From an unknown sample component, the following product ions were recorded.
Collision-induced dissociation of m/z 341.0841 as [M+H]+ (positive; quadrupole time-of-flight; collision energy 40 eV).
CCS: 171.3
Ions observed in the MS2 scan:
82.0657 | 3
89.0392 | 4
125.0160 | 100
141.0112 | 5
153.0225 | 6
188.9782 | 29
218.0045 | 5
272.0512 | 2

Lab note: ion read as [M+H]+, so M = 341.0841 - 1.0073 = 340.0768 Da.
Taking C14H17ClN4O2S from the 106 candidates at 10 ppm (+2.2 ppm error, RDBE 8).
Main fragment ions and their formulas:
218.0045 C8H9ClNO2S+, loss of C6H9N3
188.9782 C7H6ClO2S+, loss of C7H12N4
153.0225 C5H5N4S+, loss of C9H13ClO2
89.0392 C7H5+, loss of C7H13ClN4O2S
Annotation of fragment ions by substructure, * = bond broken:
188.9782 *S(=O)(=O)c1c(C)cccc1Cl
89.0392 *c1cccc(C)c1*
This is 1-(2-chloro-6-methylbenzenesulfonyl)-3-(1H-1,2,3-triazol-1-yl)piperidine (C14H17ClN4O2S): Cc1cccc(Cl)c1S(=O)(=O)N1CCCC(n2ccnn2)C1
Configuration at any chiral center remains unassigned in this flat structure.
